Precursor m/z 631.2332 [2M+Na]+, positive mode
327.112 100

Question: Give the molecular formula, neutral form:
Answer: C16H17FN2O3
Question: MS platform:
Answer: Bruker timsTOF Pro 2
Question: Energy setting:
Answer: 20 eV
Question: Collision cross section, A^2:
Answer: 242.9
